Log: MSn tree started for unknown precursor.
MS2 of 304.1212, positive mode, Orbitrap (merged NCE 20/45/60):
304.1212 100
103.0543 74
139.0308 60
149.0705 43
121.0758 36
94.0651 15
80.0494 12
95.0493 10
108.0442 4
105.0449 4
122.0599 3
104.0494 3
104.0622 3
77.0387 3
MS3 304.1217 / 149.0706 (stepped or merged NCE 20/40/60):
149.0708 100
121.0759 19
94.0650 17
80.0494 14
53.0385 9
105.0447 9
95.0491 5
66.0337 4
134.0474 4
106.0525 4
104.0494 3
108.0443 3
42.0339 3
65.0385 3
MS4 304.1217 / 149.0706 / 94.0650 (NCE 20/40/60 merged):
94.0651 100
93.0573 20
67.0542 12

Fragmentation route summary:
C16H19ClN3O+, minus C8H10ClN gives C8H9N2O+, minus C2HNO gives C6H8N+
Adduct: [M+H]+
Which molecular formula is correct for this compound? C16H18ClN3O
Structural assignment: Cn1cc(C2CC2C(=O)NCCc2ccc(Cl)cc2)cn1
